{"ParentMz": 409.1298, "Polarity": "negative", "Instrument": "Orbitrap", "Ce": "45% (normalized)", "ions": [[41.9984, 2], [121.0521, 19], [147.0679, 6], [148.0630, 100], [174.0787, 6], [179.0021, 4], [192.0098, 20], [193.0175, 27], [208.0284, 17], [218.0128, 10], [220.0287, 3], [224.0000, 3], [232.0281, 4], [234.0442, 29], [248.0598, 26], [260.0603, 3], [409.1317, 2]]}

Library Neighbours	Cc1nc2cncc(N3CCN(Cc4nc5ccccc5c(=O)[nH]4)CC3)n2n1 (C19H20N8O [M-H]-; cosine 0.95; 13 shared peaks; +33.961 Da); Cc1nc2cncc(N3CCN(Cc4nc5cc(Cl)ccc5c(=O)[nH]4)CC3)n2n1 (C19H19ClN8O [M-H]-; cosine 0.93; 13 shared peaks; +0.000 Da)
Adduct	[M-H]-
Candidate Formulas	C19H19ClN8O (+0.1 ppm), C11H22F4N6O4S (+2.8 ppm), C18H23ClN4O5 (+3.4 ppm), C11H23ClF4N8S (-4.9 ppm), C16H24F6O3S (+5.0 ppm); 99 CHNOPSFCl formulas within 5 ppm
Formula	C19H19ClN8O
Precursor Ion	C19H18ClN8O-
Fragments	234.0442 C11H9ClN3O-; 193.0175 C9H6ClN2O-; 148.0630 C6H6N5-
Groups	tertiary amine; benzene ring; piperazine; pyrimidine; aryl chloride
Smiles	Clc1ccc2nc(CN3CCN(c4cncc5nc(C)nn45)CC3)[nH]c(=O)c2c1
